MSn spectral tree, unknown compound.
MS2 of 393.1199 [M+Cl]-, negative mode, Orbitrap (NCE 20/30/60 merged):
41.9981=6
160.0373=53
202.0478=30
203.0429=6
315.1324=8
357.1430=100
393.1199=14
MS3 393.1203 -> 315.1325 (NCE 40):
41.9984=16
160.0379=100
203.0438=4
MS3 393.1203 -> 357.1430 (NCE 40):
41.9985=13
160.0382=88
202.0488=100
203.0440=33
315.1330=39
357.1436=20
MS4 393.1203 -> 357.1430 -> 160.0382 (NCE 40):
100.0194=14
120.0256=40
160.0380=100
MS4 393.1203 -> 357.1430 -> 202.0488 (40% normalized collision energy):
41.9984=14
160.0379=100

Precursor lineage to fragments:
C17H21ClF3N2O3- -(C2H3ClO)-> C15H18F3N2O2-
C17H21ClF3N2O3- -(ClH)-> C17H20F3N2O3- -(C10H15NO3)-> C7H5F3N-
C17H21ClF3N2O3- -(ClH)-> C17H20F3N2O3- -(C8H13NO2)-> C9H7F3NO-
{"formula": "C17H21F3N2O3", "smiles": "CC(=O)Nc1cc(C(=O)NC2CCC(CO)CC2)cc(C(F)(F)F)c1"}
